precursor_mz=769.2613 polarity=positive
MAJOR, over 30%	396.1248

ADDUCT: [2M+Na]+
FORMULA: C18H17F2N5O2
INSTRUMENT: Bruker timsTOF Pro 2
COLLISION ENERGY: 40 eV
CCS: 261.9
